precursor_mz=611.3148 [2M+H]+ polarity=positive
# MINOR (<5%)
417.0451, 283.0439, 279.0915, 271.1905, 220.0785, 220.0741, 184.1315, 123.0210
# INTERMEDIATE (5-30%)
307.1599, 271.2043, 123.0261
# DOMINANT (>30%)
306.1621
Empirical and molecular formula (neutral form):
C16H20FN3O2
Suggested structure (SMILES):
O=C1CCC(CN2CCN(C(=O)c3cccc(F)c3)CC2)N1
Instrument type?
Bruker timsTOF Pro 2
Collision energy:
40 eV
Collision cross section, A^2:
235.8
